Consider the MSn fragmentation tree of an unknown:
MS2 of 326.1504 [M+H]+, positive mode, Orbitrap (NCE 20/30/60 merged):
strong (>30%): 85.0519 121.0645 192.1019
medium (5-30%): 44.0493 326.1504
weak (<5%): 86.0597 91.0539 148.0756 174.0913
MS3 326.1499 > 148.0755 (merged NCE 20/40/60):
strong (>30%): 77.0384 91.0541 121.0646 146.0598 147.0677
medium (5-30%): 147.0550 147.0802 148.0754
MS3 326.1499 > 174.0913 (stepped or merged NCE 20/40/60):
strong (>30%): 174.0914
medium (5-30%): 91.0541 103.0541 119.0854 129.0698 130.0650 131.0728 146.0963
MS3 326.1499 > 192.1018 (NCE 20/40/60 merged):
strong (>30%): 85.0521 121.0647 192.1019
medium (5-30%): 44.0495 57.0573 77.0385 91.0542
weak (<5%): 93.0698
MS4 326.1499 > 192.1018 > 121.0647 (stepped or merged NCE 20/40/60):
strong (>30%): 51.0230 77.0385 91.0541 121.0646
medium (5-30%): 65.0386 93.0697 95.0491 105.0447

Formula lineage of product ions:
C18H20N3O3+ -(C9H10N2O2)-> C9H10NO+
C18H20N3O3+ -(C7H8N2O2)-> C11H12NO+
C18H20N3O3+ -(C7H6N2O)-> C11H14NO2+ -(C3H5NO)-> C8H9O+
- Candidate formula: C18H19N3O3
- SMILES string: Cc1ccccc1OCC(=O)NCCn1cc(-c2ccco2)cn1
